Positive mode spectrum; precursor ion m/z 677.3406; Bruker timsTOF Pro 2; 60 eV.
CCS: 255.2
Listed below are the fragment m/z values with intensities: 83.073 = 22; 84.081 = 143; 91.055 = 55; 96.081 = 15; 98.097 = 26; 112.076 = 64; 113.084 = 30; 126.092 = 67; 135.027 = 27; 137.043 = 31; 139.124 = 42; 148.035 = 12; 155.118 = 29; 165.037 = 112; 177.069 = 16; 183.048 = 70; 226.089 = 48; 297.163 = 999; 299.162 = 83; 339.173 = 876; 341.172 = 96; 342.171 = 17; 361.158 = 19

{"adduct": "[2M+H]+", "formula": "C17H26N2O3S", "fragments": "339.173 C17H27N2O3S+, 297.163 C15H25N2O2S+, 84.081 C5H10N+", "groups": "amide, sulfonamide, benzene ring, pyrrolidine", "smiles": "CC(=O)N1CCC(CN(C)S(=O)(=O)c2ccccc2C(C)C)C1"}
